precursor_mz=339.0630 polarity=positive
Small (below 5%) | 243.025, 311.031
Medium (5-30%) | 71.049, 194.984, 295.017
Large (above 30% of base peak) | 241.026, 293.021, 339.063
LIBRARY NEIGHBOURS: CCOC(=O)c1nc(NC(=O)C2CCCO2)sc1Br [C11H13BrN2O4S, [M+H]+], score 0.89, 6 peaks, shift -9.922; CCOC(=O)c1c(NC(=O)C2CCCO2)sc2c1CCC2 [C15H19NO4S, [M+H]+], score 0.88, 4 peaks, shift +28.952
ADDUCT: [M+H]+
FORMULA: C12H13F3N2O4S
SMILES: N(C(=O)C1CCCO1)c1nc(C(=O)OCC)c(C(F)(F)F)s1
INSTRUMENT: Bruker timsTOF Pro 2
COLLISION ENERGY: 20 eV
CCS: 169.0
